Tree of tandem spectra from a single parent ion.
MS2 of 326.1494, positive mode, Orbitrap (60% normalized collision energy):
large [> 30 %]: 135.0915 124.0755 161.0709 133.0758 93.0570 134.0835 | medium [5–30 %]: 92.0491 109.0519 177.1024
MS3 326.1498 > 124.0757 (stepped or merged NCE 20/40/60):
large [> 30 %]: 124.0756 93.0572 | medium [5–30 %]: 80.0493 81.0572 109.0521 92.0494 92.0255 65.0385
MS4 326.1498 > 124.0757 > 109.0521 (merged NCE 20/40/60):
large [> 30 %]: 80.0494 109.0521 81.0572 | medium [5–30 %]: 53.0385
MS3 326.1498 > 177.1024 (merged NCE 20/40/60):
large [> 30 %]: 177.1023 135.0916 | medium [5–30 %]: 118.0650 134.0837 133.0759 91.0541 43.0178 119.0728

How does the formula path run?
C18H20N3O3+ -(C11H10N2O2)-> C7H10NO+ -(CH3)-> C6H7NO+
C18H20N3O3+ -(C8H7NO2)-> C10H13N2O+
- Precursor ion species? [M+H]+
- Provide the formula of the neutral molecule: C18H19N3O3
- Structure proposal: c1cc(NC(=O)Nc2ccc3c(c2)CCN3C(C)=O)ccc1OC
